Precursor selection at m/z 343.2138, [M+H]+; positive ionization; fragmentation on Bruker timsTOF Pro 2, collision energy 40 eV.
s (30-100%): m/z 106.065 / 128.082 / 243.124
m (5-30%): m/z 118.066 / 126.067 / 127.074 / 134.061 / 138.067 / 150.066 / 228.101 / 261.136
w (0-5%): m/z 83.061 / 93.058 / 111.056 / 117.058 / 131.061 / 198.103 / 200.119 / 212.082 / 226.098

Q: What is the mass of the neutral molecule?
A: 342.2056
Q: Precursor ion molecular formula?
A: C19H27N4O2+
Q: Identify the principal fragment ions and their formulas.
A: 261.136 C13H17N4O2+, 243.124 C13H15N4O+, 150.066 C7H8N3O+, 134.061 C8H8NO+, 128.082 C5H10N3O+, 126.067 C5H8N3O+, 118.066 C8H8N+, 106.065 C7H8N+
Q: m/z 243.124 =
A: C13H15N4O+
Q: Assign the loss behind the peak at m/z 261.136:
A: C6H10
Q: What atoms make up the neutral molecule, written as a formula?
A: C19H26N4O2
Q: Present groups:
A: amide, pyridine, pyrazole
Q: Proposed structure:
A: Cc1c(NC(=O)CCc2ccncc2)c(=O)n(C2CCCCC2)n1C
